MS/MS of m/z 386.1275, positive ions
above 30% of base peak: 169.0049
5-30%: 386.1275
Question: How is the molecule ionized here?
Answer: [M+H]+
Question: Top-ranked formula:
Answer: C20H20ClN3O3
Question: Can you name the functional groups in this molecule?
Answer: amide; methoxy; benzene ring; aryl chloride
Question: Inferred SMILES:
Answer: COc1ccc(Cl)cc1C(=O)N(Cc1nc(-c2ccccc2)no1)C(C)C
Question: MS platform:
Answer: Orbitrap ID-X
Question: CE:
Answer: 15% (normalized)
